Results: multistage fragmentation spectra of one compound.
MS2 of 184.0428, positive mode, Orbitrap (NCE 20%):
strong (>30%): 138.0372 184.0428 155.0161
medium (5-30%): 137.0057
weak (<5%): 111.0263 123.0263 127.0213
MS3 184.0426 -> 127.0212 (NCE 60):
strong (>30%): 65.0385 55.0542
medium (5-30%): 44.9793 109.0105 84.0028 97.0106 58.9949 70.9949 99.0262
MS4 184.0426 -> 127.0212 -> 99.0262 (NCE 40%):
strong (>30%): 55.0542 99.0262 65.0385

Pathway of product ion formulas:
C8H10NO2S+ -(C2H3NO)-> C6H7OS+ -(CO)-> C5H7S+
ADDUCT	[M+H]+
FORMULA	C8H9NO2S
SMILES	O=C(O)C1NCCc2sccc21
